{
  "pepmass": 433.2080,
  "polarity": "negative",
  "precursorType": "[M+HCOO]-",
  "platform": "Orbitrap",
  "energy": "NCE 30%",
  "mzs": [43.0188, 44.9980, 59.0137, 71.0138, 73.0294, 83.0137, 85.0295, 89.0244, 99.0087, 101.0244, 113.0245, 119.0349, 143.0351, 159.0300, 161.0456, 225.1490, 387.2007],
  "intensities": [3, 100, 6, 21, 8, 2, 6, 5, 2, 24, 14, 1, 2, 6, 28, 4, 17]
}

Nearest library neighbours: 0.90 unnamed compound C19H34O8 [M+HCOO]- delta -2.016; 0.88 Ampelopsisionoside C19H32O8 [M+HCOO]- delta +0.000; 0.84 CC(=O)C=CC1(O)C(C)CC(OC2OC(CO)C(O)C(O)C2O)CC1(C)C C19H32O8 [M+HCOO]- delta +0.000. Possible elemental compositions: C19H32O8 (+0.2 ppm), C16H24N10O2 (+3.7 ppm), C18H35F3OS2 (+4.3 ppm); 34 CHNOPSFCl formulas within 5 ppm. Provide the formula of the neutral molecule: C19H32O8. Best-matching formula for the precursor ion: C20H33O10-. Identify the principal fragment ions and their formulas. 387.2007 C19H31O8-, 161.0456 C6H9O5-, 101.0244 C4H5O3-, 71.0138 C3H3O2-, 44.9980 CHO2-. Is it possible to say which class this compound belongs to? Lipids and lipid-like molecules > Prenol lipids > Terpene glycosides. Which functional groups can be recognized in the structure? ketone, alcohol, glycoside. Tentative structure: C1C(O)C(OC2OC(CO)C(O)C(O)C2O)C(C)=C(CCC(C)=O)C1(C)C.
